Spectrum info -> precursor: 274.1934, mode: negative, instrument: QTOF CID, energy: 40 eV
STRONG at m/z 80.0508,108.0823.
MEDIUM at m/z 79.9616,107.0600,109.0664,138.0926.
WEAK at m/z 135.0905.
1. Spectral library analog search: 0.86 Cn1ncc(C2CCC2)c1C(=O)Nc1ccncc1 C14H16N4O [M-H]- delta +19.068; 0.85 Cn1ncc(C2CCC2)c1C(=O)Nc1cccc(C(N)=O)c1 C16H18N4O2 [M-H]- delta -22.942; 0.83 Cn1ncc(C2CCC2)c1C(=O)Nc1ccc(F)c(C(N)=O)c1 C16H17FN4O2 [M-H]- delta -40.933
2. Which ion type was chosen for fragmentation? [M-H]-
3. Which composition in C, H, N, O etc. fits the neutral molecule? C16H25N3O
4. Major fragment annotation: 138.0926 C8H12NO-; 109.0664 C7H9O-; 108.0823 C7H10N-; 107.0600 C6H7N2-; 80.0508 C5H6N-
5. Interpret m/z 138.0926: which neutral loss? C8H12N2
6. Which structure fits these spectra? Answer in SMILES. C=C(C)CC(C)C(=O)NCc1c(C2CCC2)cnn1C
